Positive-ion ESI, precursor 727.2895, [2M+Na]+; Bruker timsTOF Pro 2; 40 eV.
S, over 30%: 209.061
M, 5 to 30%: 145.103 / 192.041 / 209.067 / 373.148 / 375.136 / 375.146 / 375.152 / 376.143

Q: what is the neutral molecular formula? C17H19F3N4O. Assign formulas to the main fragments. 209.061 C7H8F2N4Na+. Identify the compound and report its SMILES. C(n1ccc(NC(=O)NC2CC(C)(C)c3ccccc32)n1)C(F)(F)F.
